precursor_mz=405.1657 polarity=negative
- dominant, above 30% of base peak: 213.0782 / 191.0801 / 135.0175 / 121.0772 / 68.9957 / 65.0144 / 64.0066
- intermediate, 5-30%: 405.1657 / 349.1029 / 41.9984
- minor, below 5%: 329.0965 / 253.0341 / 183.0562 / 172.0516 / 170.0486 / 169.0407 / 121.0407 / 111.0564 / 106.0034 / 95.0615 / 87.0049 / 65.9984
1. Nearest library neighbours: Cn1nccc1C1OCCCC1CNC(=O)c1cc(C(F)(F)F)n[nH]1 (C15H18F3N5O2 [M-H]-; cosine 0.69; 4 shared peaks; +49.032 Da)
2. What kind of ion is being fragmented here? [M-H]-
3. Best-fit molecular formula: C19H21F3N6O
4. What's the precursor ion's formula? C19H20F3N6O-
5. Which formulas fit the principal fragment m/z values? 213.0782 C11H9N4O-, 191.0801 C8H10F3N2-, 135.0175 C4H2F3N2-, 121.0772 C7H9N2-, 68.9957 CF3-
6. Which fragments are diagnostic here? 41.9984 = cyanate
7. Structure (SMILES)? Cc1cc(C)n(-c2ccc(NC(=O)c3cnn(C(C)(C)C)c3C(F)(F)F)cn2)n1
8. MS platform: Orbitrap ID-X, MSn scans merged into one pseudo-MS2
9. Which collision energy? NCE 20/30/40/60 merged
